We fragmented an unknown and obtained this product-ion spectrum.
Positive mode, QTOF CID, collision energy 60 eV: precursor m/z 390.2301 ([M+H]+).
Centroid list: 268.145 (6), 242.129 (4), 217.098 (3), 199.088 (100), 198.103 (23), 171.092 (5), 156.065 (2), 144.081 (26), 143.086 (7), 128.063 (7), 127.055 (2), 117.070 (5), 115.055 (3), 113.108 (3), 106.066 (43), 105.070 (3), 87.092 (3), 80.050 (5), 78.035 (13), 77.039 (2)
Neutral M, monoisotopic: 389.2216
What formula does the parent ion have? C23H28N5O+
What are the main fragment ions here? 199.088 C12H11N2O+, 198.103 C12H12N3+, 144.081 C10H10N+, 106.066 C7H8N+, 78.035 C5H4N+
Looking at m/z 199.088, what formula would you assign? C12H11N2O+
Determine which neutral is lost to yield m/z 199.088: C11H17N3
Neutral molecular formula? C23H27N5O
What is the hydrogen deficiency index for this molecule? 13
Can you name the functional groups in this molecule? amide; tertiary amine; benzene ring; pyridine; piperazine; pyrazole
Molecule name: 1-[3-(3,4-dimethylphenyl)-1H-pyrazole-5-carbonyl]-4-[1-(pyridin-2-yl)ethyl]piperazine
Compound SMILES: Cc1ccc(-c2cc(C(=O)N3CCN(C(C)c4ccccn4)CC3)[nH]n2)cc1C
